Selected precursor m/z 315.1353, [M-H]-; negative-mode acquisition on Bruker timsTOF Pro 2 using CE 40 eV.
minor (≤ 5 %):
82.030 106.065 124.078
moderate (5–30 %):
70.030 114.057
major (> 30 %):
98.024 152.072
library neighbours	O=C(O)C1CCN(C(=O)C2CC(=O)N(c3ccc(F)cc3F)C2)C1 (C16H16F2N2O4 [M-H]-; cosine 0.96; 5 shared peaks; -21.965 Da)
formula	C17H20N2O4
fragments	152.072 C8H10NO2-, 114.057 C5H8NO2-, 106.065 C7H8N-, 98.024 C4H4NO2-, 70.030 C3H4NO-
groups	carboxylic acid; amide; lactam; benzene ring; pyrrolidine
smiles	Cc1ccc(N2CC(C(=O)N3CCC(C(=O)O)C3)CC2=O)cc1
